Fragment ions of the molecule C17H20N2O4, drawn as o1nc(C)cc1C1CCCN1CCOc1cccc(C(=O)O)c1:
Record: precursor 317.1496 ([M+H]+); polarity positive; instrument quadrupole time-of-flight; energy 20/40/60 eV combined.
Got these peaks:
strong (>30%): 234.1131 [C13H16NO3+] 317.1499 [C17H21N2O4+]
medium (5-30%): 82.0290 [C4H4NO+] 96.0813 [C6H10N+] 97.0887 [C6H11N+] 176.0713 [C10H10NO2+] 179.1186 [C10H15N2O+] 299.1397 [C17H19N2O3+]
Ion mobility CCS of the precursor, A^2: 174.1
